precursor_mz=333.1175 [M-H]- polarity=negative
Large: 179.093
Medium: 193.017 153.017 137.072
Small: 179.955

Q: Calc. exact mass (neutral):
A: 334.1241
Q: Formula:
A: C16H16F2N4O2
Q: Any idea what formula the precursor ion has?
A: C16H15F2N4O2-
Q: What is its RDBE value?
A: 10
Q: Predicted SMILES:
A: Nc1nc(O)cc(C2CCN(C(=O)Cc3cccc(F)c3F)C2)n1
Q: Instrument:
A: Bruker timsTOF Pro 2
Q: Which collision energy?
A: 40 eV
Q: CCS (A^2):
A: 184.7
